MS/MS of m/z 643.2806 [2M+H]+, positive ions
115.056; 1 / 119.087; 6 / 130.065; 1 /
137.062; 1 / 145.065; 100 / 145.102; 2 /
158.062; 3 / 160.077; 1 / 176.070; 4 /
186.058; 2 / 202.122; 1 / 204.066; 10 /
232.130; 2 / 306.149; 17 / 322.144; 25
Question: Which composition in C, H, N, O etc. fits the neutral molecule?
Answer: C20H19NO3
Question: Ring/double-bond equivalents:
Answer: 12
Question: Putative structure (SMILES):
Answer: O=C(Nc1ccc(C2CC2C(=O)O)cc1)c1ccc2c(c1)CCC2
Question: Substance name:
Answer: rac-(1R,2R)-2-[4-(2,3-dihydro-1H-indene-5-amido)phenyl]cyclopropane-1-carboxylic acid
Question: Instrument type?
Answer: Bruker timsTOF Pro 2
Question: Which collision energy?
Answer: 60 eV
Question: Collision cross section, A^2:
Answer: 279.3
